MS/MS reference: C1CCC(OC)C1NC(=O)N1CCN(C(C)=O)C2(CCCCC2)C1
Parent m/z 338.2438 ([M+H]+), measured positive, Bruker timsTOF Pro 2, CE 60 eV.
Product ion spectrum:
dominant (30-100%) at m/z 86.0606 [C4H8NO+].
intermediate (5-30%) at m/z 67.0550 [C5H7+] 87.0560 [C3H7N2O+] 95.0858 [C7H11+] 99.0555 [C4H7N2O+].
minor (0-5%) at m/z 84.0814 [C5H10N+] 93.0701 [C7H9+] 112.1129 [C7H14N+] 180.1387 [C11H18NO+].
Collision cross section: 183.1
